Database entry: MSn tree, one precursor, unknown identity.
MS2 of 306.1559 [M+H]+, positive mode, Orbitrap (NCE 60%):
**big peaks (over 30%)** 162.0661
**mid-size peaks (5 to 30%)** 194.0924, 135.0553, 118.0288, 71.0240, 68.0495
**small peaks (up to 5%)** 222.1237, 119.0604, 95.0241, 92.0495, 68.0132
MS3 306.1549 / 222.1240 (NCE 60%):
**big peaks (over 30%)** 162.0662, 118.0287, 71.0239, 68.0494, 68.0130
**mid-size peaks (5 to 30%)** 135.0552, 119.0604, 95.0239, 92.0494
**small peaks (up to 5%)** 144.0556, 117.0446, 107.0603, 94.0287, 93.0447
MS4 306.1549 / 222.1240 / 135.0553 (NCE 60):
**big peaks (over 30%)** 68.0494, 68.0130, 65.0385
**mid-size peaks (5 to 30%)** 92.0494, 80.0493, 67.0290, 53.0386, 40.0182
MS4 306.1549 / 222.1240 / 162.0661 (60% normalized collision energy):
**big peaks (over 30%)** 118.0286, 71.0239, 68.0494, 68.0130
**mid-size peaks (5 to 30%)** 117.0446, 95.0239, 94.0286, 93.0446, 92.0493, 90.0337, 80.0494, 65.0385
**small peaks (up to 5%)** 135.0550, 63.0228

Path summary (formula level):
C14H20N5O3+, minus C3H4N2O gives C11H16N3O2+, minus C4H9NO gives C7H7N2O+
C14H20N5O3+, minus C3H4N2O gives C11H16N3O2+, minus C3H8O gives C8H8N3O+
From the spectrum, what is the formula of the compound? C14H19N5O3
Top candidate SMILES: CCOc1cc(N2CC(OC)CC2c2nnc(C)o2)ncn1
